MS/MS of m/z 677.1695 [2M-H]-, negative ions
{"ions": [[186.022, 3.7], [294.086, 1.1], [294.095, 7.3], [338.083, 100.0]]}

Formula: C14H17N3O5S. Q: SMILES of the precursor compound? CCc1cc(CNS(=O)(=O)c2ccc(OC)c(C(=O)O)c2)[nH]n1. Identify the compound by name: 5-{[(3-ethyl-1H-pyrazol-5-yl)methyl]sulfamoyl}-2-methoxybenzoic acid. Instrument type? Bruker timsTOF Pro 2. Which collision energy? 20 eV. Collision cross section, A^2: 231.8.
